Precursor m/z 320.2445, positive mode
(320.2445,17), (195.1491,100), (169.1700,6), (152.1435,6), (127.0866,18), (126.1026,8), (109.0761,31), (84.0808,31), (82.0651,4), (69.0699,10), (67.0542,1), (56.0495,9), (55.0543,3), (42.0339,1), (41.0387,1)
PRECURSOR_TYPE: [M+H]+
Formula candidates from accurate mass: C17H29N5O (0.0 ppm), C17H37NS2 (+1.5 ppm), C14H30FN5O2 (-3.5 ppm), C16H33NO5 (+4.2 ppm)
What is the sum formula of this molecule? C17H29N5O
Precursor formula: C17H30N5O+
Product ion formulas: 195.1491 C11H19N2O+; 109.0761 C6H9N2+; 84.0808 C5H10N+
Degree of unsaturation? 6
Please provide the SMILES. CCc1cc(CNC(=O)NC2CCN(C3CCCC3)CC2)[nH]n1
Instrument: Orbitrap ID-X
Collision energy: NCE 20/30/60 merged
